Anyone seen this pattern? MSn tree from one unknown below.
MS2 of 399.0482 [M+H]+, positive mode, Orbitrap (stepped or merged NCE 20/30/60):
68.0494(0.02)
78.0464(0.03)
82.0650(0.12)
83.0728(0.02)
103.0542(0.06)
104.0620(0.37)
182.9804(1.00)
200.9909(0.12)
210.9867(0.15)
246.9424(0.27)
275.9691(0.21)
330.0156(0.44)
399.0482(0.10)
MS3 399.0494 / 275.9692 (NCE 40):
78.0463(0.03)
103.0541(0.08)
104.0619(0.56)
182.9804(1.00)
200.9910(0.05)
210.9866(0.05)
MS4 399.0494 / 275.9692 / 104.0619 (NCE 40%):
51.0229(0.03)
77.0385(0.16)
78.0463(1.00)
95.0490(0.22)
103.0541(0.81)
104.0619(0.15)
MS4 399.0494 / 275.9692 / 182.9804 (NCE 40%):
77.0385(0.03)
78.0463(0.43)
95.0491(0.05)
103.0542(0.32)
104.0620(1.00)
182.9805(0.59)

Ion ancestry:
C15H20BrN4O2S+, minus C6H9N3 gives C9H11BrNO2S+, minus CH3BrNO2S gives C8H8+
C15H20BrN4O2S+, minus C6H9N3 gives C9H11BrNO2S+, minus CH3NO2S gives C8H8Br+
Candidate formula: C15H19BrN4O2S. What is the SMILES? c1c(Br)cc(C)c(S(=O)(=O)N2CCCC(n3cncn3)C2)c1C.
